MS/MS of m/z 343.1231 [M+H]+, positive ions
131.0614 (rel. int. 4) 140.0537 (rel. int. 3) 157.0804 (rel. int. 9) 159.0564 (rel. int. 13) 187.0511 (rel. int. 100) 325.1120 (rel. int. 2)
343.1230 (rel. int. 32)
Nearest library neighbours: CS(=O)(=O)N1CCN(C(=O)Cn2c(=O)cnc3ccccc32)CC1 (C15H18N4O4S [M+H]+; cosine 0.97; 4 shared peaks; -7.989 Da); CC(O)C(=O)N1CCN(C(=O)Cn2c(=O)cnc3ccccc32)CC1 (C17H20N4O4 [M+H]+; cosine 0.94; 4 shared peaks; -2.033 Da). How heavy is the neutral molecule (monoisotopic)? 342.1150. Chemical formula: C17H18N4O2S. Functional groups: amide, benzene ring, thiazole. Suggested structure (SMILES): CC(C)c1csc(CNC(=O)Cn2c(=O)cnc3ccccc32)n1. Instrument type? Bruker timsTOF Pro 2. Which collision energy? 20 eV. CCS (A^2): 176.9.
